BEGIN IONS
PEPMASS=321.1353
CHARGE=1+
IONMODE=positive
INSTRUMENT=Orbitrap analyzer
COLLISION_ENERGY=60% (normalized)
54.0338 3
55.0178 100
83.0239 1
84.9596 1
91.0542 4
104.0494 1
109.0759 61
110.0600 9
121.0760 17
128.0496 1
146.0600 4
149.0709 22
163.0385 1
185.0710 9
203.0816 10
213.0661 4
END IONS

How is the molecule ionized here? [M+H]+
Formula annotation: C18H16N4O2
Structure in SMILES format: c1cnc(NC(=O)Cn2cnc(-c3ccccc3)cc2=O)c(C)c1
